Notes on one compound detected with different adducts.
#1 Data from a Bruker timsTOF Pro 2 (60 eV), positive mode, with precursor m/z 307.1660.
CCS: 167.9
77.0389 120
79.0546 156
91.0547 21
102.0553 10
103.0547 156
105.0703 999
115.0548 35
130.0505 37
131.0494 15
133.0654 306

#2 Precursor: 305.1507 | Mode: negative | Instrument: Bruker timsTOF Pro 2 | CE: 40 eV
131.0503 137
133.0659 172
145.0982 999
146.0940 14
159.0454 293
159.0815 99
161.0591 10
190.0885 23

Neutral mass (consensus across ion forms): 306.1587 from 307.1660 as [M+H]+, 306.1580 from 305.1507 as [M-H]-
1. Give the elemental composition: C16H22N2O4
2. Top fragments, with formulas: from the [M-H]- precursor, 159.0454 C10H7O2-, 145.0982 C6H13N2O2-, 133.0659 C9H9O-, 131.0503 C9H7O-
3. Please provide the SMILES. CN(C)CCN(CC(=O)O)C(=O)C1CCOc2ccccc21
